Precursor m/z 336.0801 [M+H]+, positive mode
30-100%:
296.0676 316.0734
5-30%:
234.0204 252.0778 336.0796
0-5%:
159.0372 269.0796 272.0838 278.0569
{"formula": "C15H11F2N3O4", "smiles": "Cn1ncc(C(=O)Nc2ccc3oc(C(=O)O)cc3c2)c1C(F)F", "instrument": "Bruker timsTOF Pro 2", "collision_energy": "20 eV", "ccs": "176.5"}
